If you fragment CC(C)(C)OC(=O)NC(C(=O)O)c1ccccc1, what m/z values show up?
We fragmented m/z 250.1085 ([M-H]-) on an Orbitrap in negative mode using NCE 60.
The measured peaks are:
57.0339  100
73.0651  28
102.0341  9
